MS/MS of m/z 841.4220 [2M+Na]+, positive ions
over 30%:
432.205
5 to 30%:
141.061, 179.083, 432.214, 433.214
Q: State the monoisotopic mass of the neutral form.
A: 409.2177
Q: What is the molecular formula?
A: C21H29F2N3O3
Q: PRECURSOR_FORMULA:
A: C42H58F4N6NaO6+
Q: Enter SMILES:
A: C1C2CCC(CC1(O)Cc1ccc(F)cc1F)N2C(=O)NCCN1CCOCC1
Q: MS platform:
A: Bruker timsTOF Pro 2
Q: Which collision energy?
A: 60 eV
